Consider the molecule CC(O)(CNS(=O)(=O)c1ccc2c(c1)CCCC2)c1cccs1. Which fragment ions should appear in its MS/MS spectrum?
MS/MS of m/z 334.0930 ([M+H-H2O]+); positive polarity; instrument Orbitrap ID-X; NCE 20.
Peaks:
139.045;1.00 C7H9NS+, 138.037;0.24 C7H8NS+, 195.047;0.07 C10H11O2S+, 334.093;0.05 C17H20NO2S2+, 149.096;0.02
